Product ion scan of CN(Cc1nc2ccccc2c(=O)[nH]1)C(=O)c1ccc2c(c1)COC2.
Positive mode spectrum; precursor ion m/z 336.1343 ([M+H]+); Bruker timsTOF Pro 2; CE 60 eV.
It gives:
65.0388 4 / 89.0389 2 / 90.0465 2 / 91.0545 100 / 119.0497 43 / 147.0448 9
